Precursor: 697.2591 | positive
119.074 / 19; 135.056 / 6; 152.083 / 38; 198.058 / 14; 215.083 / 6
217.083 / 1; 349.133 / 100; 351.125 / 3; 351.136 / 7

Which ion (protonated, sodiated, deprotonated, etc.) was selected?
[2M+H]+
MolecularFormula:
C16H20N4O3S
Name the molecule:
1-[1-(2-methanesulfonamidophenyl)ethyl]-3-[(pyridin-3-yl)methyl]urea
Translate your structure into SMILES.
CC(NC(=O)NCc1cccnc1)c1ccccc1NS(C)(=O)=O
MS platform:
Bruker timsTOF Pro 2
CE:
stepped 20/40/60 eV
Collision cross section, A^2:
236.2
